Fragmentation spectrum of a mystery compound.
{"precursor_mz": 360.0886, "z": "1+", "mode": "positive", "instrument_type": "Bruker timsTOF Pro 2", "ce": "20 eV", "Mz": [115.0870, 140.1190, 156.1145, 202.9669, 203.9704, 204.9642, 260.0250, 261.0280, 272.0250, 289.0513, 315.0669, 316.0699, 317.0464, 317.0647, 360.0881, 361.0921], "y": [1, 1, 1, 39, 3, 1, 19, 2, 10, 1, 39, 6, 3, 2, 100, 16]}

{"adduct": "[M+H]+", "neutral_mass": "359.0803", "precursor_ion": "C15H20Cl2N3O3+", "fragments": "315.0669 C14H17Cl2N2O2+; 272.0250 C12H12Cl2NO2+; 260.0250 C11H12Cl2NO2+; 202.9669 C8H5Cl2O2+", "neutral_losses": "CH3NO (formamide (or NH3 + CO)) to 315.0669", "formula": "C15H19Cl2N3O3", "rdbe": "7", "groups": "amide, methoxy, tertiary amine, benzene ring, aryl chloride", "smiles": "COc1cc(Cl)c(Cl)cc1C(=O)N1CCCN(CC(N)=O)CC1"}
